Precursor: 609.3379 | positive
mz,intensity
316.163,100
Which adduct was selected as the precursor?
[2M+Na]+
State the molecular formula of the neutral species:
C15H23N3O3
MS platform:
Bruker timsTOF Pro 2
CE:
40 eV
Collision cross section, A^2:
244.9
